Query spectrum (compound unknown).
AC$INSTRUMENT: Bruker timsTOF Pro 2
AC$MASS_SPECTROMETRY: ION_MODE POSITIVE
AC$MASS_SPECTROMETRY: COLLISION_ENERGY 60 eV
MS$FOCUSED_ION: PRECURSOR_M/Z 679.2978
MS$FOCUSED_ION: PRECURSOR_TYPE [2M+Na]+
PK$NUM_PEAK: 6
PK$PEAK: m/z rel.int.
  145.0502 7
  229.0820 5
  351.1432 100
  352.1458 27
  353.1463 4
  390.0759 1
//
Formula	C17H20N4O3
Smiles	Cn1cc(CC2CC(=O)N(Cc3noc4c3CCCC4)C2=O)cn1
Name	3-[(1-methyl-1H-pyrazol-4-yl)methyl]-1-[(4,5,6,7-tetrahydro-1,2-benzoxazol-3-yl)methyl]pyrrolidine-2,5-dione
